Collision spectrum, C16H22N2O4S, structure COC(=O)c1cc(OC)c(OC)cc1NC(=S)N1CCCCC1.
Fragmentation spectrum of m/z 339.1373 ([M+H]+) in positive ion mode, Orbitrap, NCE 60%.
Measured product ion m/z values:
41.038	4
69.069	89
71.990	14
86.096	4
128.052	100
222.022	4
